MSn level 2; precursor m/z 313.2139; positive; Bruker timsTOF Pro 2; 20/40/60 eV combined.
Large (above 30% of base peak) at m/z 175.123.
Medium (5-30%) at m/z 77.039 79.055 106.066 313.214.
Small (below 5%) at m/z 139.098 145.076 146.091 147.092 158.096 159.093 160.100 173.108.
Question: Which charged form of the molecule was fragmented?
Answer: [M+H]+
Question: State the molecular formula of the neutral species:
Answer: C17H24N6
Question: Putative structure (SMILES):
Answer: Cc1ccc(CNc2ccnc(N(C)C)n2)c(N2CCCC2)n1
